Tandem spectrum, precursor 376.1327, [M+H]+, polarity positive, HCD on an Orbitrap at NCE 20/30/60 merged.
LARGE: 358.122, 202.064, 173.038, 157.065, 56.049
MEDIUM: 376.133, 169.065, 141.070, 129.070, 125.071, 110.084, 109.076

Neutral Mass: 375.1253
Precursor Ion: C18H22N3O4S+
Fragments: 358.122 C18H20N3O3S+, 202.064 C7H12N3O2S+, 173.038 C6H9N2O2S+, 169.065 C12H9O+, 157.065 C11H9O+, 129.070 C10H9+, 110.084 C6H10N2+, 56.049 C3H6N+
Neutral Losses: H2O (water) to 358.122
Formula: C18H21N3O4S
Rdbe: 10
Groups: lactone, sulfonamide, benzene ring, piperidine, pyrazole
Smiles: Cc1nn(C)c(C)c1S(=O)(=O)N1CCC2(CC1)OC(=O)c1ccccc12
